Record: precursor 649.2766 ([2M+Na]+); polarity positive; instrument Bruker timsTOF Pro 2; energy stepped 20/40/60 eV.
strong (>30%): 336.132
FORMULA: C17H19N3O3
PRECURSOR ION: C34H38N6NaO6+
